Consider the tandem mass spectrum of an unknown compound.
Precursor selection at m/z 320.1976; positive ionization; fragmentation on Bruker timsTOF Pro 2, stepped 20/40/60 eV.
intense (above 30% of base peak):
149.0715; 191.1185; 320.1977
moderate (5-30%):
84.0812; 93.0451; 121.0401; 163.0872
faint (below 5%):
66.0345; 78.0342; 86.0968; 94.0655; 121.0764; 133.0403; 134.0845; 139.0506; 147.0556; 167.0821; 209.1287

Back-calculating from [M+H]+, 320.1976 - 1.0073 yields a neutral mass of 319.1903 Da.
The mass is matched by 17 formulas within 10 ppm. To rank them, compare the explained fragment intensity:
C17H25N3O3 +2.3 ppm, 99%
C10H22FN9O2 +7.1 ppm, 66%
C11H26N7O2P +5.5 ppm, 21%
C10H25N9OS +0.1 ppm, 16%
C15H22FN7 -5.5 ppm, 16%
Formula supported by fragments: C17H25N3O3, +2.3 ppm, RDBE 7.
Top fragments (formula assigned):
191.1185 C11H15N2O+, loss of C6H11NO2
167.0821 C8H11N2O2+, loss of C9H15NO
163.0872 C9H11N2O+, loss of C8H15NO2
149.0715 C8H9N2O+, loss of C9H17NO2
134.0845 C8H10N2+, loss of C9H16NO3
94.0655 C6H8N+, loss of C11H18N2O3
84.0812 C5H10N+, loss of C12H16N2O3
Proposed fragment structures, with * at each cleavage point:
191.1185 *C(=O)c1ccc(N(CC)CCC)nc1
167.0821 *OC(=O)c1ccc(N(*)CC)nc1
149.0715 *C(=O)c1ccc(N(*)CC)nc1
84.0812 *N(CC)CCC
The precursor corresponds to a C17H25N3O3 species with structure CCCN(CC)c1ccc(C(=O)OCC(=O)N2CCCC2)cn1.
